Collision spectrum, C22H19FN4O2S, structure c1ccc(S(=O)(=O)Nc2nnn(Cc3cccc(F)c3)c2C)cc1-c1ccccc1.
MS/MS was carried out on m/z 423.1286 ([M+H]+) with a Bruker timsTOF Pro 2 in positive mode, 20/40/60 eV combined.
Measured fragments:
423.129 | 57 [C22H20FN4O2S+]
206.097 | 2
201.037 | 3 [C12H9OS+]
153.070 | 6 [C12H9+]
152.062 | 2
109.045 | 100 [C7H6F+]
83.030 | 6
Collision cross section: 199.8
